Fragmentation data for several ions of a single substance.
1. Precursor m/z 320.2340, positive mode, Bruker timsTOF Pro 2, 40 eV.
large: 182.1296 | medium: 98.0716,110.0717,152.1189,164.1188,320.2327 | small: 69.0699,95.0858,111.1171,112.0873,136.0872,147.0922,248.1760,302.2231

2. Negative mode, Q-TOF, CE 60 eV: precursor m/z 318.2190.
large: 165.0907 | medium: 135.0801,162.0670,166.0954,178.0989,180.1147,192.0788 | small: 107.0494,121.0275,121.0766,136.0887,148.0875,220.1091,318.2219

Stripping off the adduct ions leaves 319.2267 from 320.2340 as [M+H]+; 319.2263 from 318.2190 as [M-H]-.
- Anyone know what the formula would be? C18H29N3O2
- Annotate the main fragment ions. from the [M+H]+ precursor, 182.1296 C9H16N3O+; 164.1188 C9H14N3+; 152.1189 C8H14N3+; 110.0717 C5H8N3+; 98.0716 C4H8N3+
- Proposed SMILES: CC1CCCC(CC(=O)Nc2cc(C3CCCOC3)nn2C)C1
